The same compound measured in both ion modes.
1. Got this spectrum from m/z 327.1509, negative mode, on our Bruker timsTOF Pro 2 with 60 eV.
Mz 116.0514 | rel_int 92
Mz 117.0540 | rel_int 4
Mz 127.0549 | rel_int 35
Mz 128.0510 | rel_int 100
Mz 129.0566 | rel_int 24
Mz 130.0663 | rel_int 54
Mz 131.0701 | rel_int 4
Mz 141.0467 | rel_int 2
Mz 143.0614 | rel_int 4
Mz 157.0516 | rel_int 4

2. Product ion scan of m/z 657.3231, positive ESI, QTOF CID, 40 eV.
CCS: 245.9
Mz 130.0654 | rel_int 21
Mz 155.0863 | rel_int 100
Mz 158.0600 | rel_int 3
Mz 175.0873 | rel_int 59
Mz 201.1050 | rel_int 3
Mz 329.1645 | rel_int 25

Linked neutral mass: 328.1582 from 327.1509 as [M-H]-, 328.1579 from 657.3231 as [2M+H]+
FORMULA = C22H20N2O
FRAGMENTS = from the [M-H]- precursor, 157.0516 C10H7NO-; 130.0663 C9H8N-; 128.0510 C9H6N-; 127.0549 C10H7-; 116.0514 C8H6N-
SMILES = CC(NC(=O)Cc1c[nH]c2ccccc12)c1ccc2ccccc2c1
NAME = 2-(1H-indol-3-yl)-N-[1-(naphthalen-2-yl)ethyl]acetamide
